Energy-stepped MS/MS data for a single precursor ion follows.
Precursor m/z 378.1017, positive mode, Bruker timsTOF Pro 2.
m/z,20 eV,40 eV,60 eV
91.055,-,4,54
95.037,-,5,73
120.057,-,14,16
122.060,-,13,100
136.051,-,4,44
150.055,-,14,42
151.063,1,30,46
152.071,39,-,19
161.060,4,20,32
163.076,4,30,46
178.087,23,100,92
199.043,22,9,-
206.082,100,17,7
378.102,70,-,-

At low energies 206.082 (C11H12NO3+) dominates the spectrum; 122.060 (C7H8NO+) does so at high energies.
Which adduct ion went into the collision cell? [M+H]+
Give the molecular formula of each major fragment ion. 206.082 C11H12NO3+, 199.043 C9H11O3S+, 178.087 C10H12NO2+, 161.060 C10H9O2+, 152.071 C8H10NO2+, 151.063 C8H9NO2+, 150.055 C8H8NO2+, 136.051 C8H8O2+
Molecular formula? C18H19NO6S
Assigned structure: CC(Oc1ccc(S(C)(=O)=O)cc1)C(=O)Nc1ccc2c(c1)OCCO2
